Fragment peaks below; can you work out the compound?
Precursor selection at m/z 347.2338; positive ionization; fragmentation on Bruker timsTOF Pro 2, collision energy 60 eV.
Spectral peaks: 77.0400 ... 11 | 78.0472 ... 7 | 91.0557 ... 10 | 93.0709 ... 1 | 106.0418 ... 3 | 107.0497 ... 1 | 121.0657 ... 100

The [M+H]+ assignment implies a neutral mass of 347.2338 - 1.0073 = 346.2265 Da.
Formula: C20H30N2O3, +2.5 ppm, RDBE 7 (one of 20 candidates at 10 ppm).
Fragment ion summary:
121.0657 C8H9O+, loss of C12H22N2O2; methoxybenzyl
106.0418 C7H6O+, loss of C13H25N2O2
91.0557 C7H7+, loss of C13H24N2O3; benzyl/tropylium
78.0472 C6H6+, loss of C14H25N2O3
77.0400 C6H5+, loss of C14H26N2O3; phenyl
Structural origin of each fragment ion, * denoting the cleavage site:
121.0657 *Cc1ccc(OC)cc1
106.0418 *c1ccc(OC)cc1
91.0557 *Cc1ccc(*)cc1
78.0472 *c1ccc(*)cc1
Verdict: COc1ccc(CN2CCCN(C(=O)C3CCOC(C)C3)CC2)cc1 (formula C20H30N2O3).
